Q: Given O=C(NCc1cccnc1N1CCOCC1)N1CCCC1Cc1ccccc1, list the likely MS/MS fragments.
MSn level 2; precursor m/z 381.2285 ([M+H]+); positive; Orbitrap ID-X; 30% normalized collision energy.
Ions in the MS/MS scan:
strong (>30%): 220.108 [C11H14N3O2+] 188.107 [C12H14NO+] 177.102 [C10H13N2O+] 165.102 [C9H13N2O+]
medium (5-30%): 162.128 [C11H16N+]
